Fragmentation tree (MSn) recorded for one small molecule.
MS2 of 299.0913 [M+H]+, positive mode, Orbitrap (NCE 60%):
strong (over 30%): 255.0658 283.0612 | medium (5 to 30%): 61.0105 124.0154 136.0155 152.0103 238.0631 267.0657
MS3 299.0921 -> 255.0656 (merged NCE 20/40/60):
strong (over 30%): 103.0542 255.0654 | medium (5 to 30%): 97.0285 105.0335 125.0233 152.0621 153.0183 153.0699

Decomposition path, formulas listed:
C17H15O5+ -(C2H4O)-> C15H11O4+
Formula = C17H14O5
Class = Flavonoids / O-methylated flavonoids
Np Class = Shikimates and Phenylpropanoids; Flavonoids; Flavones
Smiles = COc1cc(O)c2c(=O)cc(-c3ccccc3)oc2c1OC
Name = Moslosooflavone
